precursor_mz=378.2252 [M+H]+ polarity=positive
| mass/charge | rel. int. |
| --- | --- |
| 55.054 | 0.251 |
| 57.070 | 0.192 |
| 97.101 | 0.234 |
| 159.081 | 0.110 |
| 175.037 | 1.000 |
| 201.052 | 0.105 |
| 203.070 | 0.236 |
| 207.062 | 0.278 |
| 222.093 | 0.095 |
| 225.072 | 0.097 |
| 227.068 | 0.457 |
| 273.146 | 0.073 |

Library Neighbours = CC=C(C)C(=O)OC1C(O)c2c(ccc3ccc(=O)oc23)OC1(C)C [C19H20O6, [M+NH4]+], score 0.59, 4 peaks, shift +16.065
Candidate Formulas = C19H30F3NO3 (+0.4 ppm), C17H32F5NS (+1.0 ppm), C14H31ClF3N5O (+2.7 ppm); 17 CHNOPSFCl formulas within 5 ppm
Formula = C19H30F3NO3
Precursor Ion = C19H31F3NO3+
Smiles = C(O)C(N)(CO)CCc1ccc(OCCCCCCC)c(C(F)(F)F)c1
Name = Amiselimod
Instrument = Orbitrap ID-X
Collision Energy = NCE 30%
